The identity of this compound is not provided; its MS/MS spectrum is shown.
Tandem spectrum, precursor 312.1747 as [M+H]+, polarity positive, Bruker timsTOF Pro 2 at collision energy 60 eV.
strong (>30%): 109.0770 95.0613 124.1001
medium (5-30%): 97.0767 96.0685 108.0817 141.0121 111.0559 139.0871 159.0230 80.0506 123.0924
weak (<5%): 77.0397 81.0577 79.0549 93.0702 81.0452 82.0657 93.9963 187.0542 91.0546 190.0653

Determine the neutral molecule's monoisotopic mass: 311.1667
What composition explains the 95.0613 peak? C5H7N2+
Single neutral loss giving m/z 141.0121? C10H21NO
Give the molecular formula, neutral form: C15H25N3O2S
Resolved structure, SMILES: CCn1nc(C)c(S(=O)(=O)N(C)C(C2CC2)C2CC2)c1C
